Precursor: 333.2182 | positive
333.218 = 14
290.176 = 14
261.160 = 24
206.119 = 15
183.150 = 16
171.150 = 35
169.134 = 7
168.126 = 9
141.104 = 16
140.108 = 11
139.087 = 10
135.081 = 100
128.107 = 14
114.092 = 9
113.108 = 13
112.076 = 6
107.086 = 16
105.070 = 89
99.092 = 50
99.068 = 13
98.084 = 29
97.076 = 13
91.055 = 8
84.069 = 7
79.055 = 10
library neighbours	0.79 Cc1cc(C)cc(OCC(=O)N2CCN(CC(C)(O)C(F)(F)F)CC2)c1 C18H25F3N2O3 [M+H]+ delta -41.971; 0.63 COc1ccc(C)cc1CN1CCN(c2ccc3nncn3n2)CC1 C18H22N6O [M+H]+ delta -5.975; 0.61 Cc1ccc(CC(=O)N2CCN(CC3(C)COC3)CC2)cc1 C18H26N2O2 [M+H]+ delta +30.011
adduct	[M+H]+
candidate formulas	C16H29FN2O4 (-0.6 ppm), C19H28N2O3 (+2.8 ppm), C17H30F2N2S (+3.5 ppm); 18 CHNOPSFCl formulas within 10 ppm
formula	C19H28N2O3
fragments	171.150 C9H19N2O+; 135.081 C9H11O+; 105.070 C8H9+; 99.092 C5H11N2+; 98.084 C5H10N2+
groups	amide, tertiary amine, benzene ring, piperazine
smiles	Cc1cc(C)cc(OCC(=O)N2CCN(CC3CCOC3)CC2)c1
instrument	Bruker timsTOF Pro 2
collision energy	40 eV
ccs	181.4
